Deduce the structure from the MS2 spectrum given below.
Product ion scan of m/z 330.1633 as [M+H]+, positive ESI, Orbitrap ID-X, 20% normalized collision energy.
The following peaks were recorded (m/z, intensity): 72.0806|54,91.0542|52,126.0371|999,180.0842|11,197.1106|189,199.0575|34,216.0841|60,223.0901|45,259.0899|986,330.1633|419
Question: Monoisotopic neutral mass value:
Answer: 329.1562
Question: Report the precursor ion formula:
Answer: C18H24N3OS+
Question: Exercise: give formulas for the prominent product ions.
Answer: 259.0899 C14H15N2OS+, 197.1106 C10H17N2S+, 126.0371 C6H8NS+
Question: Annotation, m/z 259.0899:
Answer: C14H15N2OS+
Question: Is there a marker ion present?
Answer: 91.0542 = benzyl/tropylium
Question: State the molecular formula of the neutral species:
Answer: C18H23N3OS
Question: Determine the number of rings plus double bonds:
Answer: 9
Question: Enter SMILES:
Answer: O=C(NCc1ccccc1)NCC(c1ccsc1)N1CCCC1
